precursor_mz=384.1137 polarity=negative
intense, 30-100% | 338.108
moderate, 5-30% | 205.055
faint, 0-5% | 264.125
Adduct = [M+HCOO]-
Candidate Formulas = C17H17N5OS (+0.3 ppm), C13H20ClF2N3O3 (-1.9 ppm), C14H18FN5O2S (-3.0 ppm); 33 CHNOPSFCl formulas within 5 ppm
Formula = C17H17N5OS
Fragments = 338.108 C17H16N5OS-; 205.055 C9H9N4S-
Rdbe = 12
Smiles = CCn1c(SCC(=O)Nc2ccccc2)nnc1-c1cccnc1
Instrument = Orbitrap ID-X
Collision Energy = NCE 15%
